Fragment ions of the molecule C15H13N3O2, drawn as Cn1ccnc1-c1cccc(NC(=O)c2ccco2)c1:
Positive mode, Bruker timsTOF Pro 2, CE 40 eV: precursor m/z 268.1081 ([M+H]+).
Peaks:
Big peaks (above 30% of base peak) | 95.0133 [C5H3O2+] 173.0950 200.0824 [C11H10N3O+] 268.1088 [C15H14N3O2+]
Mid-size peaks (5-30%) | 146.0841 157.0764 [C10H9N2+] 172.0872 [C10H10N3+] 175.0871
